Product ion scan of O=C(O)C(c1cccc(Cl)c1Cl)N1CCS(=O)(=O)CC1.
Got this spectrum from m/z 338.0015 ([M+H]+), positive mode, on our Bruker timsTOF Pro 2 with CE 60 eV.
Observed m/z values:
74.0148  3
75.0226  16
101.0389  4
102.0462  6
110.9999  100
136.0431  3
137.0154  8
139.0082  7
146.9768  11
158.9765  6
164.0261  6
167.9984  8
172.9927  2
174.9722  6
Ion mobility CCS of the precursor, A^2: 170.5
